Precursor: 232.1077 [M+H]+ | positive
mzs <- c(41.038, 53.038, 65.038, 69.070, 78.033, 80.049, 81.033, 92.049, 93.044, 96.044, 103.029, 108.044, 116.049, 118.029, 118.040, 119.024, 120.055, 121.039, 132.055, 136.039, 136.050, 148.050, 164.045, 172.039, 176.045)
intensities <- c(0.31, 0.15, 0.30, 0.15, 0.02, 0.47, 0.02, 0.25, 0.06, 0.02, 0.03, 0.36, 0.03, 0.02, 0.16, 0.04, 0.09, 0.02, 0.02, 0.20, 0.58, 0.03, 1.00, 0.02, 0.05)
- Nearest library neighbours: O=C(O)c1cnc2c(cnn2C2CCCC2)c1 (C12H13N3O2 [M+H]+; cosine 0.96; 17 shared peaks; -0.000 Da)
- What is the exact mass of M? 231.1008
- What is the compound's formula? C12H13N3O2
- Molecular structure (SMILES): CC(C1CC1)n1ncc2cc(C(=O)O)cnc21
- Instrument: Orbitrap ID-X
- Energy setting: 60% (normalized)
